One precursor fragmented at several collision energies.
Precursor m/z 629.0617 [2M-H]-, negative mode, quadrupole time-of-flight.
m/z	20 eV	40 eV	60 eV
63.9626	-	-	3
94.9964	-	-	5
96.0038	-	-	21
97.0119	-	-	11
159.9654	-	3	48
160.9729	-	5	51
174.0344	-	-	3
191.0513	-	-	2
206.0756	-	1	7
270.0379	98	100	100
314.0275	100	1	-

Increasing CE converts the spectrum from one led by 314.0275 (C11H12N3O4S2-) to one led by 270.0379 (C10H12N3O2S2-).
Fragmentation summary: 314.0275 C11H12N3O4S2-, 270.0379 C10H12N3O2S2-, 97.0119 C5H5S-, 96.0038 C5H4S-. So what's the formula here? C11H13N3O4S2. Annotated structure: CN(c1cnn(C)c1)S(=O)(=O)c1cc(C(=O)O)sc1C.
